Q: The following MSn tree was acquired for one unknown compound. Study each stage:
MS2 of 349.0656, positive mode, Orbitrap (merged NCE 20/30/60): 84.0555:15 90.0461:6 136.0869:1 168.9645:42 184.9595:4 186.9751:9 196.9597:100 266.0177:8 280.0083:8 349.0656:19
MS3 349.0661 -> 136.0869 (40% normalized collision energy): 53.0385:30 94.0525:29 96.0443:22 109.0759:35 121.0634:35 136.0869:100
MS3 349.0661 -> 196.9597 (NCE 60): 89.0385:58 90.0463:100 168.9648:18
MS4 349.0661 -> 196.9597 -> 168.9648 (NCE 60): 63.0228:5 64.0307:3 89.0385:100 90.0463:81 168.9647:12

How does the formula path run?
C15H18BrN4O+ -(C8H8BrNO)-> C7H10N3+
C15H18BrN4O+ -(C7H12N4)-> C8H6BrO+ -(CO)-> C7H6Br+
Which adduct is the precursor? [M+H]+. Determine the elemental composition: C15H17BrN4O. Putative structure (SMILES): Cn1cnnc1C1CCCN1C(=O)c1cc(Br)ccc1C.
